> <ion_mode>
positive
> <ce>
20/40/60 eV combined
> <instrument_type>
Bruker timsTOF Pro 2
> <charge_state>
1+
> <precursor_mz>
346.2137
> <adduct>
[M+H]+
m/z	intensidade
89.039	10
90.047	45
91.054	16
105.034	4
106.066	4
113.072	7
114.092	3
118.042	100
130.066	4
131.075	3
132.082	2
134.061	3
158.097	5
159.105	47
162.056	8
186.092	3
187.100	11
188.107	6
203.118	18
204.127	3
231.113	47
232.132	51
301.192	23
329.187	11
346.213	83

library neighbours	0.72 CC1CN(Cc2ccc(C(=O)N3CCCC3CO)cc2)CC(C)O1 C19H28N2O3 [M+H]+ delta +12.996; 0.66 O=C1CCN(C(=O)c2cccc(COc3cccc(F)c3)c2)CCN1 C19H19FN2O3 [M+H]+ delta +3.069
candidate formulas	C18H32ClNO3 (-1.9 ppm), C19H27N3O3 (+3.4 ppm), C12H24FN9O2 (+7.9 ppm); 26 CHNOPSFCl formulas within 10 ppm
formula	C19H27N3O3
fragments	232.132 C14H18NO2+, 231.113 C13H15N2O2+, 159.105 C11H13N+
rdbe	8
groups	amide, tertiary amine, benzene ring, morpholine, pyrrolidine
smiles	CC1CN(Cc2ccc(C(=O)N3CCCC3C(N)=O)cc2)CC(C)O1
name	1-{4-[(2,6-dimethylmorpholin-4-yl)methyl]benzoyl}pyrrolidine-2-carboxamide
